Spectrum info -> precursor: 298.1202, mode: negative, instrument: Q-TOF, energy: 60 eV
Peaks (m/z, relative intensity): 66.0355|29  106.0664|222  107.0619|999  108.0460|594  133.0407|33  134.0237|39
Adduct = [M-H]-
Formula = C16H17N3O3
Smiles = NC(=O)COc1cccc(NC(=O)c2cc[nH]c2C2CC2)c1
